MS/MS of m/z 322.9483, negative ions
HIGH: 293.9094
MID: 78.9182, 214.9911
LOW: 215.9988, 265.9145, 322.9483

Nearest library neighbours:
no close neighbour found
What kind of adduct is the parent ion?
[M-H]-
Anyone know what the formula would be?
C12H9BrN2O2S
The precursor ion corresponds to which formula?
C12H8BrN2O2S-
Fragment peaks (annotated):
293.9094 C10H3BrN2O2S-, 214.9911 C10H3N2O2S-, 78.9182 Br-
What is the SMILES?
CCOc1c(Br)ccc2c1sc1nc[nH]c(=O)c12
Instrument:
Orbitrap ID-X
Which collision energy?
NCE 45
